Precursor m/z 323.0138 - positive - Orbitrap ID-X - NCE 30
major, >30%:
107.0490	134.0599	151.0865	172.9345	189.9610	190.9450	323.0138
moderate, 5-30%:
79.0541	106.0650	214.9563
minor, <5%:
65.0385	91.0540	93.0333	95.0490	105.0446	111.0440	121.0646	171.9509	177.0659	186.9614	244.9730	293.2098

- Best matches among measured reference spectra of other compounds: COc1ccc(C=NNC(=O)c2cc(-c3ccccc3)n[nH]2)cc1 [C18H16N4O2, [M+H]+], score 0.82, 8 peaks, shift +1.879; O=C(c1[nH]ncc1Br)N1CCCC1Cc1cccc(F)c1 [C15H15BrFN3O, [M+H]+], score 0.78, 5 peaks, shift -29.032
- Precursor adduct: [M+H]+
- Write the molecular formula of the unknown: C12H11BrN4O2
- Telltale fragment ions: 91.0540 = benzyl/tropylium
- Write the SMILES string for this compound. COc1ccccc1C=NNC(=O)c1[nH]ncc1Br
